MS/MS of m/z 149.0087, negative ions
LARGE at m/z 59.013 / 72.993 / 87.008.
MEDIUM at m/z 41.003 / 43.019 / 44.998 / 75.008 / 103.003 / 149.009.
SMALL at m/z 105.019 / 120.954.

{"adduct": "[M-H]-", "neutral_mass": "150.0164", "candidate_formulas": "C4H6O6 (-3.1 ppm)", "formula": "C4H6O6", "precursor_ion": "C4H5O6-", "fragments": "87.008 C3H3O3-, 72.993 C2HO3-, 59.013 C2H3O2-", "class": "Organic oxygen compounds > Organooxygen compounds > Carbohydrates and carbohydrate conjugates", "np_class": "Fatty acids; Fatty Acids and Conjugates", "name": "Tartaric acid", "smiles": "O=C(O)C(O)C(O)C(=O)O", "reported_from": "Punica granatum, Vitis vinifera, Tamarindus indica, Phaseolus vulgaris, among others", "instrument": "Orbitrap ID-X", "collision_energy": "NCE 30"}
